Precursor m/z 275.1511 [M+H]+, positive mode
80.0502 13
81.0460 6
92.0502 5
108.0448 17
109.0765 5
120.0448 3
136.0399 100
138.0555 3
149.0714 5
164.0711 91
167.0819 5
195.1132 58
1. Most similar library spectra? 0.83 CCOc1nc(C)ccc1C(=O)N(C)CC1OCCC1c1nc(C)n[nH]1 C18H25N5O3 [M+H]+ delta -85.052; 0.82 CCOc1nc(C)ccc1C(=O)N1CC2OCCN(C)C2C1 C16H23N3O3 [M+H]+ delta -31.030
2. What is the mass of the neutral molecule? 274.1430
3. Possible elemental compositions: C12H23N2O3P (-2.9 ppm), C14H18N4O2 (+3.1 ppm), C13H23ClN2O2 (-3.6 ppm), C14H26OS2 (+4.8 ppm), C9H19ClN8 (+6.2 ppm); 13 CHNOPSFCl formulas within 10 ppm
4. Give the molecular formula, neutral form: C14H18N4O2
5. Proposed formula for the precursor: C14H19N4O2+
6. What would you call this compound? 2-ethoxy-N-[(1H-imidazol-4-yl)methyl]-N,6-dimethylpyridine-3-carboxamide
7. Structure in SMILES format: CCOc1nc(C)ccc1C(=O)N(C)Cc1c[nH]cn1
8. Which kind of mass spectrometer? Bruker timsTOF Pro 2
9. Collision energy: stepped 20/40/60 eV
10. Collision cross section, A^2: 168.5
